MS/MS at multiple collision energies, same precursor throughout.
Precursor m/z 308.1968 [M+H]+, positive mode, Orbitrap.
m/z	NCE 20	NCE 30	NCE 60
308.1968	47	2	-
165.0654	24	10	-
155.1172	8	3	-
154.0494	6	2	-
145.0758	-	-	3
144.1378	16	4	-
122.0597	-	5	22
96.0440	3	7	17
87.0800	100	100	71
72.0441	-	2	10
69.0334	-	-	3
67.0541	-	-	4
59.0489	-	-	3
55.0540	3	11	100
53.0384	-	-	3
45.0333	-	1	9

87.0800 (C5H11O+) rules the low-energy spectrum, and 55.0540 (C4H7+) rules the high-energy one.
{"formula": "C16H25N3O3", "smiles": "COCC(C)(C)C(=O)N1CCCC(c2noc(C3CC3)n2)C1"}
